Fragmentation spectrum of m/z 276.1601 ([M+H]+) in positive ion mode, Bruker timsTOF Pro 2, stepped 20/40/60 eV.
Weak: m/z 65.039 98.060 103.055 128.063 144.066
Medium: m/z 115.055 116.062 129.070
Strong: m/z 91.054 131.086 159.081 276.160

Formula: C16H21NO3
Smiles: O=C(c1cccc2c1CCCC2)N1CC(O)C(CO)C1
